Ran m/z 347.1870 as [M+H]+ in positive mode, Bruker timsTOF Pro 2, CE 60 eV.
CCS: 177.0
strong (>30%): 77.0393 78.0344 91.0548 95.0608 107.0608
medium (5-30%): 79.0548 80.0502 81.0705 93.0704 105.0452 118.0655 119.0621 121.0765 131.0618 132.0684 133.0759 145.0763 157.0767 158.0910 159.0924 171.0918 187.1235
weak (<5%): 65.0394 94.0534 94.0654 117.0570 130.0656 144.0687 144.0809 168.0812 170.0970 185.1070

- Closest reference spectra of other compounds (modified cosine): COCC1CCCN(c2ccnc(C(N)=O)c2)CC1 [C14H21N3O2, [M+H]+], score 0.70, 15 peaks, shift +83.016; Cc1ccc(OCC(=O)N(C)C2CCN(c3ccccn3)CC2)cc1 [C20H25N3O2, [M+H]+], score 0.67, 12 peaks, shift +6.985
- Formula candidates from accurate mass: C10H27FN6O4S (-0.4 ppm), C21H22N4O (+1.0 ppm), C13H26N6O3S (+2.9 ppm), C13H23FN6O4 (+9.4 ppm); 46 CHNOPSFCl formulas within 10 ppm
- From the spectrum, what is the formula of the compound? C21H22N4O
- Ion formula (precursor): C21H23N4O+
- Which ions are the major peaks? 107.0608 C6H7N2+, 91.0548 C7H7+, 78.0344 C5H4N+
- Diagnostic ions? 91.0548 = benzyl/tropylium, 77.0393 = phenyl
- Predicted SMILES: c1ccc(Cc2noc(C34CCCC3CN(c3ccccn3)C4)n2)cc1
